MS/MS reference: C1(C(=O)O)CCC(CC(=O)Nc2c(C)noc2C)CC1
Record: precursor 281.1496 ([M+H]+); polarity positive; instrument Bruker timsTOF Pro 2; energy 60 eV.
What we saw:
81.071 100 C6H9+
95.087 98 C7H11+
79.055 47 C6H7+
77.040 25 C6H5+
93.071 18 C7H9+
86.061 10 C4H8NO+
67.056 9
91.055 9 C7H7+
96.045 6 C5H6NO+
105.071 4 C8H9+
80.063 3 C6H8+
65.040 3 C5H5+
CCS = 167.1
